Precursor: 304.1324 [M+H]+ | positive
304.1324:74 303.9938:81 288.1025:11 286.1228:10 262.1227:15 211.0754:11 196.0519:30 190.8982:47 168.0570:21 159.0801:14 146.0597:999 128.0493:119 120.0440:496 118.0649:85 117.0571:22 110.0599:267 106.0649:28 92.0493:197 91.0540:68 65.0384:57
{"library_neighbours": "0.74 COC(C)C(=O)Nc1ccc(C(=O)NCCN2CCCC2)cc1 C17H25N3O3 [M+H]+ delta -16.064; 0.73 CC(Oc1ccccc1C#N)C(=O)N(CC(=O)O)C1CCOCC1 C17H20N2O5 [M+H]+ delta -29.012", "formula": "C20H17NO2", "precursor_ion": "C20H18NO2+", "fragments": "146.0597 C9H8NO+, 128.0493 C9H6N+, 118.0649 C8H8N+, 91.0540 C7H7+", "diagnostic_ions": "91.0540 = benzyl/tropylium", "groups": "ketone; methoxy; benzene ring", "smiles": "COc1ccc2ccccc2c1C=Nc1cccc(C(C)=O)c1", "instrument": "Orbitrap ID-X", "collision_energy": "stepped or merged NCE 15/20/60"}
